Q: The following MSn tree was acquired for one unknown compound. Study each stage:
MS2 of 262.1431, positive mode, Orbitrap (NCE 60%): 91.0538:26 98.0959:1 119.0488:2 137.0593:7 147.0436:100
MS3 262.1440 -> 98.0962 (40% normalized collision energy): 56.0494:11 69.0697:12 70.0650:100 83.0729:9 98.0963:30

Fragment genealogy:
C15H20NO3+ -(C9H8O3)-> C6H12N+
- Which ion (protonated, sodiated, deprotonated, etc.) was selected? [M+H]+
- Chemical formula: C15H19NO3
- What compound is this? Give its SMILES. CC1(O)CCCN(C(=O)c2ccc3c(c2)CCO3)C1
